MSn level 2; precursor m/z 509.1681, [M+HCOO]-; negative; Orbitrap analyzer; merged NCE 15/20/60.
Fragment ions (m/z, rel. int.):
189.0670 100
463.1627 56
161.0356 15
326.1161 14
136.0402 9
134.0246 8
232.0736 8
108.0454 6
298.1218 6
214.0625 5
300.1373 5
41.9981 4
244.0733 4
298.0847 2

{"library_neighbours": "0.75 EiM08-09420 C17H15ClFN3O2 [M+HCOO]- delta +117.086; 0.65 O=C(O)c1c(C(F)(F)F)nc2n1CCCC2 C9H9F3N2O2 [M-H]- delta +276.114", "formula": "C24H24N4O6", "fragments": "463.1627 C24H23N4O6-, 189.0670 C10H9N2O2-, 161.0356 C8H5N2O2-", "smiles": "CCn1c(=O)[nH]c2cc(C(=O)N3CCC(C(=O)Nc4ccc5c(c4)OCO5)CC3)ccc2c1=O"}
